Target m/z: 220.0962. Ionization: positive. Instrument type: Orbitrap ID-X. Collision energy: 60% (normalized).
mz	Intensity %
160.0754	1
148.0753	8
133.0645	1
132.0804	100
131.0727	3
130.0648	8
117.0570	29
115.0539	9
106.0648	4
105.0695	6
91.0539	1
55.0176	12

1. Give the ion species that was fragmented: [M+H]+
2. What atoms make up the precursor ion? C12H14NO3+
3. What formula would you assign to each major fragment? 132.0804 C9H10N+; 130.0648 C9H8N+; 117.0570 C8H7N+; 115.0539 C9H7+; 55.0176 C3H3O+
4. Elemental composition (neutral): C12H13NO3
5. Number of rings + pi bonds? 7
6. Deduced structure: C1Cc2ccccc2N(CCC(=O)O)C1=O
